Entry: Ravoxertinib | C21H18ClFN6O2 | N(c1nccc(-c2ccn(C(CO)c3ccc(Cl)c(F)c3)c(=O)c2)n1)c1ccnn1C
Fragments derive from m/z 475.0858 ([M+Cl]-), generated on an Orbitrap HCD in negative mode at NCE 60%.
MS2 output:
121.052 55
265.084 100 C13H9N6O-
266.103 43
366.094 22
379.087 78
